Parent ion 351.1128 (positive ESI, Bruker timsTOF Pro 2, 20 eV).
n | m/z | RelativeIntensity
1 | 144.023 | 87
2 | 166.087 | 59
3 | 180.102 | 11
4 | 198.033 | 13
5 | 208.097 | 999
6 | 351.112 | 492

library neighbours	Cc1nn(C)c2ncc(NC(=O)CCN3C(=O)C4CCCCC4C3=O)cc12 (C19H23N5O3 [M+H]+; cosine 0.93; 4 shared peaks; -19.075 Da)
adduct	[M+H]+
formula	C15H18N4O4S
name	2-[3-(1,3-dioxo-octahydro-1H-isoindol-2-yl)propanamido]-1,3-thiazole-5-carboxamide
smiles	NC(=O)c1cnc(NC(=O)CCN2C(=O)C3CCCCC3C2=O)s1
